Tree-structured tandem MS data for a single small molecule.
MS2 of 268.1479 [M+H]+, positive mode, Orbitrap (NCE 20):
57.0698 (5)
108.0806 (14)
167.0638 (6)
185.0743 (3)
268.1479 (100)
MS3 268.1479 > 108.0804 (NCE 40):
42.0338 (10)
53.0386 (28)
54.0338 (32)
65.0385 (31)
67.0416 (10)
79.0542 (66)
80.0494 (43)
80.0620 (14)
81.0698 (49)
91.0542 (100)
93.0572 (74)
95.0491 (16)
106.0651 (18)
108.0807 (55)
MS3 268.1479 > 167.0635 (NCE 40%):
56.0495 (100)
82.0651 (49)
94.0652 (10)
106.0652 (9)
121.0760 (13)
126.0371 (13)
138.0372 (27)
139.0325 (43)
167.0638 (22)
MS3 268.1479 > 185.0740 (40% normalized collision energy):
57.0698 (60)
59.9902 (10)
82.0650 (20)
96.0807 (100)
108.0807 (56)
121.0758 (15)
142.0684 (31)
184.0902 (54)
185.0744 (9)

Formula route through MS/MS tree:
C13H22N3OS+ -(C5H11NO)-> C8H11N2S+
C13H22N3OS+ -(C5H9N)-> C8H13N2OS+
1. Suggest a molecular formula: C13H21N3OS
2. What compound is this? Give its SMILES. CC(C)(C)C(=O)Nc1ncc(C2CCNCC2)s1
